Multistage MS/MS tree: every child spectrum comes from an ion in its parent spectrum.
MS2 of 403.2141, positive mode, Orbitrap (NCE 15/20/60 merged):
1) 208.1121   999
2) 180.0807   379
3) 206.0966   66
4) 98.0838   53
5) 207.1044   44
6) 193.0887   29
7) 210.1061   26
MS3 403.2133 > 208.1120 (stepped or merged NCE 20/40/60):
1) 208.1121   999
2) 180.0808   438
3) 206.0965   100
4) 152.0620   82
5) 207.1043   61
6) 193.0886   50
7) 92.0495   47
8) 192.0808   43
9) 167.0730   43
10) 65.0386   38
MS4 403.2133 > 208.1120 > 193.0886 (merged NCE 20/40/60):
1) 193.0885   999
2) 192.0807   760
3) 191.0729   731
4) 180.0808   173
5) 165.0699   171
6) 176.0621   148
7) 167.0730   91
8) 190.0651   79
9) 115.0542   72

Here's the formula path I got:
C24H27N4O2+ -(C9H13N3O2)-> C15H14N+ -(CH3)-> C14H11N+
1. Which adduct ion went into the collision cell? [M+H]+
2. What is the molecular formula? C24H26N4O2
3. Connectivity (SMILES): CCN(C(=O)c1cc2n(n1)CCCO2)C(c1cccnc1)c1ccc2c(c1)CCC2
